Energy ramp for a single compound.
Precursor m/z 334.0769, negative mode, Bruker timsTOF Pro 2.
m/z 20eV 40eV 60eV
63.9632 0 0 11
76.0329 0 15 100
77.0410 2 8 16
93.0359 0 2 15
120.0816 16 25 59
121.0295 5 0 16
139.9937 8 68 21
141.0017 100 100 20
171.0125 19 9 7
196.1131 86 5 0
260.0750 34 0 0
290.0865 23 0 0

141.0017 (C6H5O2S-) is most intense at low collision energy but is overtaken by 76.0329 (C6H4-) at high collision energy.
{"adduct": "[M-H]-", "fragments": "290.0865 C15H16NO3S-; 260.0750 C14H14NO2S-; 171.0125 C7H7O3S-; 141.0017 C6H5O2S-; 139.9937 C6H4O2S-; 121.0295 C7H5O2-; 120.0816 C8H10N-; 93.0359 C6H5O-", "formula": "C16H17NO5S", "name": "2-methoxy-5-[methyl(3-methylphenyl)sulfamoyl]benzoic acid", "smiles": "c1cc(S(=O)(=O)N(C)c2cccc(C)c2)cc(C(=O)O)c1OC"}
